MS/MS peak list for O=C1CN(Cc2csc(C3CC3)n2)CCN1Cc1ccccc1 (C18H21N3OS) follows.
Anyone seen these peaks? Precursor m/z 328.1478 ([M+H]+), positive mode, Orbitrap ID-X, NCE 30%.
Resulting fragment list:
strong (>30%): 138.037
medium (5-30%): 300.153 195.095 148.112 328.148
weak (<5%): 228.084 181.079 91.054
